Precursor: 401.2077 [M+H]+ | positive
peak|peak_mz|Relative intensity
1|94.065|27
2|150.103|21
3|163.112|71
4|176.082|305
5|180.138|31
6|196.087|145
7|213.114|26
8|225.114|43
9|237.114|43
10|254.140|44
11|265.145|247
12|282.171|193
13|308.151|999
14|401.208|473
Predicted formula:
C23H24N6O
From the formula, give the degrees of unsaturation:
15
Which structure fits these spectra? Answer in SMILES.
O=C(Nc1ccccc1)N1CCC(Nc2nc(-c3cccnc3)nc3c2CCC3)C1
Which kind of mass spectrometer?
Orbitrap ID-X
Collision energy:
NCE 20/45/60 merged
